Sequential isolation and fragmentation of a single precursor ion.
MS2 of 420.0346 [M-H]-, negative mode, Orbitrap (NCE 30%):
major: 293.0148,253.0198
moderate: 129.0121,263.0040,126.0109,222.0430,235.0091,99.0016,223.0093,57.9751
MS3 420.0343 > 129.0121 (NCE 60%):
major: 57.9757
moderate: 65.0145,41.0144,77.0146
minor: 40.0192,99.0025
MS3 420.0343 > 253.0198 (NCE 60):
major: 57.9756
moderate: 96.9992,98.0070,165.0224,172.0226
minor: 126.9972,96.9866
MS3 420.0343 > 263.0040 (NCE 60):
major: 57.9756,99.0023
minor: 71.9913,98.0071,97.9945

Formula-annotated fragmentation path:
C19H16Cl2N3O2S- -(C15H11Cl2NO)-> C4H5N2OS-
Provide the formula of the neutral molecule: C19H17Cl2N3O2S. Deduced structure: O=C(CSc1ncc(CO)n1Cc1ccc(Cl)cc1)Nc1cccc(Cl)c1.
